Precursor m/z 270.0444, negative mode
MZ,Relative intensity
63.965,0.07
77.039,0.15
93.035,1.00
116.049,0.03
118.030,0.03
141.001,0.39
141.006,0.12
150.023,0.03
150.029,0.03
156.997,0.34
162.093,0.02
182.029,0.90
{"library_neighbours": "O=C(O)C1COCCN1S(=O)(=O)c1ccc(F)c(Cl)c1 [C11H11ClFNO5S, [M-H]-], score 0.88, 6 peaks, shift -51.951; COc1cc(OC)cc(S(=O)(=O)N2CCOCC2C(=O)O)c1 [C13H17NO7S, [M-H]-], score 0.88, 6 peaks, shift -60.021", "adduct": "[M-H]-", "neutral_mass": "271.0514", "formula": "C11H13NO5S", "fragments": "182.029 C8H8NO2S-; 156.997 C6H5O3S-; 141.001 C6H5O2S-; 93.035 C6H5O-; 77.039 C6H5-", "smiles": "C1COCCN1S(=O)(=O)c1ccccc1C(=O)O", "instrument": "Bruker timsTOF Pro 2", "collision_energy": "20/40/60 eV combined", "ccs": "152.7"}
